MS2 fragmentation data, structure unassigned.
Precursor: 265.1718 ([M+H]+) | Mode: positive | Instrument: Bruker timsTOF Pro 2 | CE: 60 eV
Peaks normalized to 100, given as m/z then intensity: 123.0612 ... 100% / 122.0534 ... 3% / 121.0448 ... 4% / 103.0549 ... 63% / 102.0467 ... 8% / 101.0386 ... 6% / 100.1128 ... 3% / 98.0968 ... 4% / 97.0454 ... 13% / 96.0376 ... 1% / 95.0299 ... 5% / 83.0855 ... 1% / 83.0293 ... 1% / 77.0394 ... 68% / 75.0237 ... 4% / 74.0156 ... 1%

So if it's [M+H]+, the molecule itself is 265.1718 - 1.0073 = 264.1645 Da.
Mass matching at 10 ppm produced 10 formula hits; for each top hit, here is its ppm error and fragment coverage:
C17H25Cl +0.2 ppm, 51%
C15H21FN2O +2.8 ppm, 96%
C15H24N2S -5.7 ppm, 53%
C18H20N2 +7.1 ppm, 53%
Peak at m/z 123.0612: consistent with C8H8F+ from C15H21FN2O, impossible for C18H20N2.
Top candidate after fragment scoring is C15H21FN2O at +2.8 ppm with RDBE 6.
Top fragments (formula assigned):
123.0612 C8H8F+, loss of C7H14N2O
102.0467 C8H6+, loss of C7H16FN2O
101.0386 C8H5+, loss of C7H17FN2O
97.0454 C6H6F+, loss of C9H16N2O
95.0299 C6H4F+, loss of C9H18N2O
Our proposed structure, Cc1ccc(CNC(=O)N2CCCCC2C)cc1F, matches the formula C15H21FN2O.
